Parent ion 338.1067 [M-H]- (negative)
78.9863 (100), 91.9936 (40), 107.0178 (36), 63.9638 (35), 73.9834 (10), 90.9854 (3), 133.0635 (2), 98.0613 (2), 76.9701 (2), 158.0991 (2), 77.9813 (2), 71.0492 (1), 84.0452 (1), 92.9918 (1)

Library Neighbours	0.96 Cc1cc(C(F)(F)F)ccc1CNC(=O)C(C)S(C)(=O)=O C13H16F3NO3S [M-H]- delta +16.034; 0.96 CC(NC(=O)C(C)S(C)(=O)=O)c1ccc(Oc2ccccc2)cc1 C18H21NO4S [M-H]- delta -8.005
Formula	C16H21NO5S
Precursor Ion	C16H20NO5S-
Fragments	107.0178 C3H7O2S-; 91.9936 C2H4O2S-; 78.9863 CH3O2S-
Smiles	CC(C(=O)N1CCC(c2ccccc2C(=O)O)CC1)S(C)(=O)=O
Instrument	Bruker timsTOF Pro 2
Collision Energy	60 eV
Ccs	180.8
